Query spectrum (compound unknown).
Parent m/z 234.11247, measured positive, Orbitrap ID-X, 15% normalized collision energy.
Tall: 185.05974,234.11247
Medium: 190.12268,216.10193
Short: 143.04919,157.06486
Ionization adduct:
[M+H]+
Based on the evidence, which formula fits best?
C13H15NO3
What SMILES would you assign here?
C1CC(=O)N(C)C(c2ccccc2)C1C(=O)O
